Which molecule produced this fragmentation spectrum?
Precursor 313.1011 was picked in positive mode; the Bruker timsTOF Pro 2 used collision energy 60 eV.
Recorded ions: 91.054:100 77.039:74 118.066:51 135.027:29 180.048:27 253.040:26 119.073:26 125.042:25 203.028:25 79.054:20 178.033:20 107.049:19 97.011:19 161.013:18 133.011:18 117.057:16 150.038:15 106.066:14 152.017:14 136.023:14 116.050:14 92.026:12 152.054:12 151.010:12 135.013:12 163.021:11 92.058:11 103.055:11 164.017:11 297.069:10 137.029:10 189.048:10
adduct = [M+H]+
fragments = 297.069 C16H13N2O2S+, 203.028 C10H7N2OS+, 189.048 C10H9N2S+, 107.049 C7H7O+, 92.026 C6H4O+, 91.054 C7H7+, 79.054 C6H7+, 77.039 C6H5+
diagnostic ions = 77.039 = phenyl
formula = C17H16N2O2S
groups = methoxy, benzene ring, thiophene, pyrimidine
smiles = c1(Oc2ncnc3sc4c(c23)CCCC4)ccccc1OC
name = 3-(2-methoxyphenoxy)-8-thia-4,6-diazatricyclo[7.4.0.0,2,7]trideca-1(9),2,4,6-tetraene
